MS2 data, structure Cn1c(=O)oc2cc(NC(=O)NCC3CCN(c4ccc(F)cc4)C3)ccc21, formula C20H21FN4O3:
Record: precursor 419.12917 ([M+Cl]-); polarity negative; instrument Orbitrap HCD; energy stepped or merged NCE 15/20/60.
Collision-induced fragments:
mz = [148.02748, 162.98192, 163.05087, 183.98538, 199.00938, 383.15267, 419.12937]
intensity = [100, 3, 42, 4, 3, 50, 83]
annotation = ["", "", "C8H7N2O2-", "", "", "C20H20FN4O3-", ""]
